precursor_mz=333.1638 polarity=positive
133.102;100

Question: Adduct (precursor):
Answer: [M+H]+
Question: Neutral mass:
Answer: 332.1558
Question: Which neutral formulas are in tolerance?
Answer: C9H26FN6O2PS (+1.7 ppm), C18H24N2O2S (+2.0 ppm), C13H24F4N2OS (+5.9 ppm); 52 CHNOPSFCl formulas within 10 ppm
Question: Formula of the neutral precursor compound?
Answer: C18H24N2O2S
Question: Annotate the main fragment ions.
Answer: 133.102 C10H13+
Question: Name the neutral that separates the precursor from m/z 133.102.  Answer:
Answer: C8H12N2O2S
Question: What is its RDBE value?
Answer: 8
Question: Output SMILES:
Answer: Cc1cc(C)c(CNCCc2ccc(S(N)(=O)=O)cc2)c(C)c1
Question: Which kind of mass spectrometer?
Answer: Bruker timsTOF Pro 2
Question: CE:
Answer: 20 eV
Question: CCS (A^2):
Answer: 239.5
